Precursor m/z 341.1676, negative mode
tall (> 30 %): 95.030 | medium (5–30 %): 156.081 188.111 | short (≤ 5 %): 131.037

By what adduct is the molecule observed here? [M-H]-. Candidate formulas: C14H29Cl2FN4 (-1.3 ppm), C20H23FN2O2 (+1.5 ppm), C16H29ClF2O3 (-7.2 ppm); 46 CHNOPSFCl formulas within 10 ppm. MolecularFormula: C20H23FN2O2. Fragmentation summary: 156.081 C11H10N-, 95.030 C6H4F-. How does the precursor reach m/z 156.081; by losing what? C9H12FNO2. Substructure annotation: amide; benzene ring; aryl fluoride. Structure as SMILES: CC(C)(C)c1ccc(C(=O)NCC(=O)NCc2ccc(F)cc2)cc1. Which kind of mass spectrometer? Bruker timsTOF Pro 2. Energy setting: 60 eV. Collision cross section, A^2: 192.1.
